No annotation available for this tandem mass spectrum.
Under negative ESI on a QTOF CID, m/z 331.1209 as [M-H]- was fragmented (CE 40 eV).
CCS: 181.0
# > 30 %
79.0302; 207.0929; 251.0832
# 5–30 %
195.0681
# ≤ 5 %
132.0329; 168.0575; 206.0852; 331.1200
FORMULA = C19H16N4O2
SMILES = Cc1ccc(C(=O)Nc2ccccc2NC(=O)c2ccnnc2)cc1
